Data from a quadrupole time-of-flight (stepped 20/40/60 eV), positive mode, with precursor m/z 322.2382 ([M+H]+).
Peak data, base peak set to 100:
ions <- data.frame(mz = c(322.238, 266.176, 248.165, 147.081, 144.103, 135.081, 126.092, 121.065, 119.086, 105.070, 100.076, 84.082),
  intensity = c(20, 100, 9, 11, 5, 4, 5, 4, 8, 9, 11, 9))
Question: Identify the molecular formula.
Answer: C19H31NO3
Question: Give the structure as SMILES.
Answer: Cc1cccc(C)c1OCC(O)CNC1CC(C)(C)OC1(C)C
